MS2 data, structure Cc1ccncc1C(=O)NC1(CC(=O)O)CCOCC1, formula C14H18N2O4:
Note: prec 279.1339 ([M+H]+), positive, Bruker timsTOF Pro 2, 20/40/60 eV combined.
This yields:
#m/z  Abund %  ion
92.050  42  C6H6N+
94.066  2  C6H8N+
120.045  64  C7H6NO+
137.071  19  C7H9N2O+
219.113  4  C12H15N2O2+
279.135  100  C14H19N2O4+
CCS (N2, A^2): 166.2
